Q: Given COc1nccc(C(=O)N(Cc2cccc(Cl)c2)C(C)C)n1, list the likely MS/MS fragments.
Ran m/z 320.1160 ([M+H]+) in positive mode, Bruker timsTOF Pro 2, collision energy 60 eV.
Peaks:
89.0393:22[C7H5+] 90.0478:7[C7H6+] 99.0007:18 111.0558:19[C5H7N2O+] 125.0165:100[C7H6Cl+] 139.0315:2 140.0282:4
CCS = 248.1
